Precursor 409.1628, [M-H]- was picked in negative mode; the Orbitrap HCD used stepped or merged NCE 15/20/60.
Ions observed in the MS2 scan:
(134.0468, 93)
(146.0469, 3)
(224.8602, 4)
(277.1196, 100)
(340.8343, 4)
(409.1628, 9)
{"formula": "C20H22N6O4", "smiles": "OCC1OC(n2cnc3c(NCCc4c[nH]c5ccccc45)ncnc32)C(O)C1O", "name": "A2AR-agonist-1"}
